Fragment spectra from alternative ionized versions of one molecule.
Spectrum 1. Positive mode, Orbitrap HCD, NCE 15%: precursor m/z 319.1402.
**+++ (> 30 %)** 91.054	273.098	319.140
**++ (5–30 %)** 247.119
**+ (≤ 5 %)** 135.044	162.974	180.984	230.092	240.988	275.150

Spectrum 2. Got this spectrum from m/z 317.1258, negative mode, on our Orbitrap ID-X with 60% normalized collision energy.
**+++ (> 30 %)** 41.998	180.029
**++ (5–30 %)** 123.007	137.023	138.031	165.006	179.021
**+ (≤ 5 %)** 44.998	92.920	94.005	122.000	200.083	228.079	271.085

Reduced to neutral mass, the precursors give 318.1329 from 319.1402 as [M+H]+; 318.1331 from 317.1258 as [M-H]-.
1. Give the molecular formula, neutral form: C15H18N4O4
2. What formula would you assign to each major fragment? from the [M-H]- precursor, 179.021 C6H3N4O3-; 138.031 C5H4N3O2-; 137.023 C5H3N3O2-; 123.007 C4HN3O2-; 41.998 CNO-
3. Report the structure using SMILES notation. CCOC(=O)N(C)c1c(N)n(Cc2ccccc2)c(=O)[nH]c1=O
